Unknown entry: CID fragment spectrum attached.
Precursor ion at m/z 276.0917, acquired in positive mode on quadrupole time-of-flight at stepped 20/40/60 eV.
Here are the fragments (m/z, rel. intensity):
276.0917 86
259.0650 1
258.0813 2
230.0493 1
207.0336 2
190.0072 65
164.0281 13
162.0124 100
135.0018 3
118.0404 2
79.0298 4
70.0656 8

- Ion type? [M+H]+
- Precursor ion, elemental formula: C12H14N5OS+
- Which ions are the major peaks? 190.0072 C8H4N3OS+, 164.0281 C7H6N3S+, 162.0124 C7H4N3S+, 79.0298 C4H3N2+, 70.0656 C4H8N+
- What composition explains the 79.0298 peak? C4H3N2+
- To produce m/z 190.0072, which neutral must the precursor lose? C4H10N2
- Which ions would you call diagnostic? 70.0656 = pyrrolinium (proline/pyrrolidine immonium)
- Which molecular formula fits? C12H13N5OS
- How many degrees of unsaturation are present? 9
- Which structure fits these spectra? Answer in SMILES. O=C(NC1CCNC1)c1cnc(-c2ncccn2)s1
- Library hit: 2-(pyrimidin-2-yl)-N-(pyrrolidin-3-yl)-1,3-thiazole-5-carboxamide
